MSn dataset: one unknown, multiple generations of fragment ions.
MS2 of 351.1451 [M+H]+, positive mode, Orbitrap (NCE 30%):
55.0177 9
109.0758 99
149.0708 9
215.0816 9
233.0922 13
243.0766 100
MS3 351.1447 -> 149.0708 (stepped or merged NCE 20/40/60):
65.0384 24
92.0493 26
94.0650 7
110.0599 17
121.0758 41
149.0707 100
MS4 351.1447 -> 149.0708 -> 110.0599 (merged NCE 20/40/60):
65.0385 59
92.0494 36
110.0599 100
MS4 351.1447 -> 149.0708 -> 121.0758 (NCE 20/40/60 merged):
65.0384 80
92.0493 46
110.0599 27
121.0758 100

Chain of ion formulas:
C19H19N4O3+ -(C11H10N2O2)-> C8H9N2O+ -(C2HN)-> C6H8NO+
C19H19N4O3+ -(C11H10N2O2)-> C8H9N2O+ -(CO)-> C7H9N2+
formula: C19H18N4O3
smiles: COc1ccc(-c2cc(=O)n(CC(=O)Nc3cccc(C)n3)cn2)cc1
